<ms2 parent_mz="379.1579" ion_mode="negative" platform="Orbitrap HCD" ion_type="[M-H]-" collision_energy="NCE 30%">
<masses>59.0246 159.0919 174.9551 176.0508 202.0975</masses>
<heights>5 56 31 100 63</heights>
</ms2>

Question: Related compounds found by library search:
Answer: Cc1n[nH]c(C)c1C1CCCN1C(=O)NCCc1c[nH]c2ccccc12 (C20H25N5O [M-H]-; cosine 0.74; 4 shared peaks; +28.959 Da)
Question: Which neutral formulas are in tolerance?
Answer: C21H21FN4O2 (+0.8 ppm), C14H21FN10S (-1.0 ppm), C15H27Cl2FN6 (-1.7 ppm), C24H20N4O (+3.9 ppm), C13H25F5N4OS (-4.6 ppm); 47 CHNOPSFCl formulas within 5 ppm
Question: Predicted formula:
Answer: C21H21FN4O2
Question: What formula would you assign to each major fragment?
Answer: 59.0246 CH3N2O-
Question: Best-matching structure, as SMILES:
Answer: O=C(NCCc1c[nH]c2ccccc12)NC1CC(=O)N(c2ccc(F)cc2)C1
